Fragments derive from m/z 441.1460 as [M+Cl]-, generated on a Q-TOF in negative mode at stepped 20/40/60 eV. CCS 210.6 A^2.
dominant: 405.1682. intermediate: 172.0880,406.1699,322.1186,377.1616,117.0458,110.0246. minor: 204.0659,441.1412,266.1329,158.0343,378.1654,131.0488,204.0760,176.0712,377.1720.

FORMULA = C21H22N6O3
SMILES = c1coc(C(=O)N2CCC(C(=O)Nc3cccc(-c4nnnn4C4CC4)c3)CC2)c1
NAME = N-[3-(1-cyclopropyl-1H-1,2,3,4-tetrazol-5-yl)phenyl]-1-(furan-2-carbonyl)piperidine-4-carboxamide
